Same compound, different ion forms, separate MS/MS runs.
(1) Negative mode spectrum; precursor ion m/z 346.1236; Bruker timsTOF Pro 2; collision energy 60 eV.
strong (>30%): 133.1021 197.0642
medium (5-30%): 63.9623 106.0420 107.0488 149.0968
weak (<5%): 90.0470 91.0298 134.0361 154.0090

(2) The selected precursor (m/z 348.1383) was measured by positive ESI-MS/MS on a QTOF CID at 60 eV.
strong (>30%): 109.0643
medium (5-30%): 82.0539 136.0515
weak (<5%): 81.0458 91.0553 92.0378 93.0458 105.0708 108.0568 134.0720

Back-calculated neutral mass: 347.1309 from 346.1236 as [M-H]-; 347.1310 from 348.1383 as [M+H]+.
FORMULA	C17H21N3O3S
FRAGMENTS	from the [M+H]+ precursor, 136.0515 C6H6N3O+, 134.0720 C7H8N3+, 93.0458 C5H5N2+, 92.0378 C5H4N2+, 91.0553 C7H7+
SMILES	CC(=O)Nc1ncccc1NS(=O)(=O)c1ccc(CC(C)C)cc1
